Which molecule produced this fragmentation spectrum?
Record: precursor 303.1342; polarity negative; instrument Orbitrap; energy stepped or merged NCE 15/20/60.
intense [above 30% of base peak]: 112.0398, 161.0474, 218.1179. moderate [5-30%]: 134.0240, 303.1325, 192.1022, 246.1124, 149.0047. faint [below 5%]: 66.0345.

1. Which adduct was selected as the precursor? [M-H]-
2. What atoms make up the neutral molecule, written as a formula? C16H20N2O4
3. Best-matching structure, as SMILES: CCCCOc1ccc(NC(=O)N2CC3CC2C(=O)O3)cc1
